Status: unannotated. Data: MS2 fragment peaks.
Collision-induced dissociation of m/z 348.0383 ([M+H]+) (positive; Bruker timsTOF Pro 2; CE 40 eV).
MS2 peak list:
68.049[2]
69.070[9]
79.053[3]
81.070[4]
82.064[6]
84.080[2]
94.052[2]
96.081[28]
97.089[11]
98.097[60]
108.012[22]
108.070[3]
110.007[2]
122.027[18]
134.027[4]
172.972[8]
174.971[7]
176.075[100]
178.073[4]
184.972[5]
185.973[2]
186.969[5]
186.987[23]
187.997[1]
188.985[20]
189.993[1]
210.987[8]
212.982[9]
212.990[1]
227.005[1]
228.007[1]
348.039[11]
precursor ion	C12H19BrN3O2S+
fragments	186.987 C6H8BrN2+; 176.075 C7H14NO2S+; 108.012 C2H6NO2S+; 98.097 C6H12N+; 96.081 C6H10N+
formula	C12H18BrN3O2S
rdbe	5
groups	aniline nitrogen; sulfonamide; pyridine; piperidine; aryl bromide
smiles	CS(=O)(=O)N1CCC(CNc2cncc(Br)c2)CC1
